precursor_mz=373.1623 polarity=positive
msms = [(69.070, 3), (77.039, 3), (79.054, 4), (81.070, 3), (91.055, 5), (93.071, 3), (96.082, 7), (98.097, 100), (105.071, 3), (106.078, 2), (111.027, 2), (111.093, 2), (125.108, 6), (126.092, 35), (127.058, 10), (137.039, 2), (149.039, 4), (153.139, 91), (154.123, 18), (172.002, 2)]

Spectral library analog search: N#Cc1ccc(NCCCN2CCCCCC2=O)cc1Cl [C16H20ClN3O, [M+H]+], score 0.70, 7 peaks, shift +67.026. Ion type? [M+H]+. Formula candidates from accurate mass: C15H28ClF2N2O2P (+1.4 ppm), C17H28N2O3S2 (+2.4 ppm), C13H27F2N4O2PS (-2.7 ppm), C13H24F3N4O3P (+3.3 ppm), C16H30ClFO4S (+3.5 ppm); 93 CHNOPSFCl formulas within 10 ppm. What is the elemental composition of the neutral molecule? C17H28N2O3S2. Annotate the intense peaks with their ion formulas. 154.123 C9H16NO+; 153.139 C9H17N2+; 127.058 C7H11S+; 126.092 C7H12NO+; 125.108 C7H13N2+; 98.097 C6H12N+; 96.082 C6H10N+; 79.054 C6H7+. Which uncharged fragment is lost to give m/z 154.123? C8H13NO2S2. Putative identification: 5-tert-butyl-N-[3-(2-oxoazepan-1-yl)propyl]thiophene-2-sulfonamide. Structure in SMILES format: CC(C)(C)c1ccc(S(=O)(=O)NCCCN2CCCCCC2=O)s1. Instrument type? Bruker timsTOF Pro 2. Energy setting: 60 eV. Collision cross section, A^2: 192.2.
